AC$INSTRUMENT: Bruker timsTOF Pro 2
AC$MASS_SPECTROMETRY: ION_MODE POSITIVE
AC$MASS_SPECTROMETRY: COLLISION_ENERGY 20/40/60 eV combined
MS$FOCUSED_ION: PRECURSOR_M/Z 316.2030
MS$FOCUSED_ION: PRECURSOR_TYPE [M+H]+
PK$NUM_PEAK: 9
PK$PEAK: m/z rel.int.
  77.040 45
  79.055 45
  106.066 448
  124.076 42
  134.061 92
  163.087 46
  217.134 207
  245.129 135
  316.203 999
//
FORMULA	C18H25N3O2
SMILES	C1CCN(C(=O)C2CCN(C(=O)c3cc(CC)ccn3)CC2)C1
